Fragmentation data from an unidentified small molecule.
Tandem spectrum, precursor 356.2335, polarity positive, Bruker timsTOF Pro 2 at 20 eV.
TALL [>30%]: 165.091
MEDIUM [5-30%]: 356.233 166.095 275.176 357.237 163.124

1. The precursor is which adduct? [M+H]+
2. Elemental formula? C21H29N3O2
3. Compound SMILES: CCOc1cc(CNCC2CCN(C)C2c2cccnc2)ccc1OC
